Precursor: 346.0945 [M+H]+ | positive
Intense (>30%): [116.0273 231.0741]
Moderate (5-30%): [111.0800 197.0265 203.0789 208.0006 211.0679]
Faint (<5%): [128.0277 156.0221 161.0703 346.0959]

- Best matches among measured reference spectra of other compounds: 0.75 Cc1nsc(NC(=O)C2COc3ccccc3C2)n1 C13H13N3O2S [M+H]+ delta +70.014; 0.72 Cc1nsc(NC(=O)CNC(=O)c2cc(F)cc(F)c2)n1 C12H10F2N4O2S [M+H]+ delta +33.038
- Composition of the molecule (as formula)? C13H14F3N5OS
- Which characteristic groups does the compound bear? amide; pyrazole; trifluoromethyl
- Tentative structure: Cc1nnc(NC(=O)Cn2nc(C(F)(F)F)c3c2CCCC3)s1
- Instrument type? Orbitrap ID-X
- CE: NCE 30
